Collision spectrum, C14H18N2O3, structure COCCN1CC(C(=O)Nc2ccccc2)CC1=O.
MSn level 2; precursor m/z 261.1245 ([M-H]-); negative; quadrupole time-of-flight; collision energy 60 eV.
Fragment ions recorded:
mz=144.045 int=339 [C9H6NO-]
mz=118.029 int=142 [C7H4NO-]
mz=92.051 int=1000 [C6H6N-]
Ion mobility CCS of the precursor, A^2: 175.9
